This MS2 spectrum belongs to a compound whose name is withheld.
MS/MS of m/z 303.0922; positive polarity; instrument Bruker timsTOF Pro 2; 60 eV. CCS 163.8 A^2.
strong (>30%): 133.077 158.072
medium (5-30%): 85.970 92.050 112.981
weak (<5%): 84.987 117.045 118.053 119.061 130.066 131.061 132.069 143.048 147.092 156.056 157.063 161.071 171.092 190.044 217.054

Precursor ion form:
[M+H]+
Composition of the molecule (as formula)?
C14H14N4O2S
Resolved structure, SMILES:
O=C(c1cnsn1)N1CC(C)C(=O)N(C)c2ccccc21
